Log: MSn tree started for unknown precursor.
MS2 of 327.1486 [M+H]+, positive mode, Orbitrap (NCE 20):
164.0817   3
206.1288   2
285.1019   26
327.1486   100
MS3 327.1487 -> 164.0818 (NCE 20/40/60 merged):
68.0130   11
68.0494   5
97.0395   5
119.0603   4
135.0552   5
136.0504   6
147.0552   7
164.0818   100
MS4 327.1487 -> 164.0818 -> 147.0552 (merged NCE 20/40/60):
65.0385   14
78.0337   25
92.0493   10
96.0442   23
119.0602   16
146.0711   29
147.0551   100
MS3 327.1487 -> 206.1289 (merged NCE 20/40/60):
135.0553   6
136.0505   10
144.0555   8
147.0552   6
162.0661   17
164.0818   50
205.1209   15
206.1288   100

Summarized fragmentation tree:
C14H23N4O3S+ -(C6H13NO2S)-> C8H10N3O+ -(H3N)-> C8H7N2O+
C14H23N4O3S+ -(C3H7NO2S)-> C11H16N3O+
FORMULA: C14H22N4O3S
SMILES: CCCOc1nccnc1N1CCC(NS(=O)(=O)C2CC2)C1
NAME: N-[1-(3-PROPOXYPYRAZIN-2-YL)PYRROLIDIN-3-YL]CYCLOPROPANESULFONAMIDE
